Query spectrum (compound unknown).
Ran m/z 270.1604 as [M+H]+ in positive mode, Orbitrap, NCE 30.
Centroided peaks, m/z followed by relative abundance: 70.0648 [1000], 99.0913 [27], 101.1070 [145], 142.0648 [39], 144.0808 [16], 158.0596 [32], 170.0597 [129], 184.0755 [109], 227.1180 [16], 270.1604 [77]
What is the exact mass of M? 269.1528. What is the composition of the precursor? C16H20N3O+. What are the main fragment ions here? 184.0755 C12H10NO+; 170.0597 C11H8NO+; 70.0648 C4H8N+. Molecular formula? C16H19N3O. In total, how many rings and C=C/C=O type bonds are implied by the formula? 9. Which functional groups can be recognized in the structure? secondary amine; benzene ring; pyrrolidine. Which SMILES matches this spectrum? c1ccc2c(c1)CCC2Cc1nc(C2CCCN2)no1.
